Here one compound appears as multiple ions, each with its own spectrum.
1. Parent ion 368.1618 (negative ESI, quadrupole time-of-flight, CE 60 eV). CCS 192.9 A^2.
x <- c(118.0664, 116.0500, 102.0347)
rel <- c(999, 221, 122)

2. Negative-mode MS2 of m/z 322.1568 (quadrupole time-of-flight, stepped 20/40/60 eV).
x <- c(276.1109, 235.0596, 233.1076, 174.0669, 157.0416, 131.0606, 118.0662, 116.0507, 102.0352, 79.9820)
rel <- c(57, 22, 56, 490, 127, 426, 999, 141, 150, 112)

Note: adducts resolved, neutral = 323.1636 from 368.1618 as [M+HCOO]-, 323.1641 from 322.1568 as [M-H]-.
Q: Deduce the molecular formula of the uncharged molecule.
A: C19H21N3O2
Q: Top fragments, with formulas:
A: from the [M+HCOO]- precursor, 118.0664 C8H8N-, 116.0500 C8H6N-, 102.0347 C7H4N-
Q: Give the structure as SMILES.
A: CCOC(CNC(=O)NCc1cccc(C#N)c1)c1ccccc1
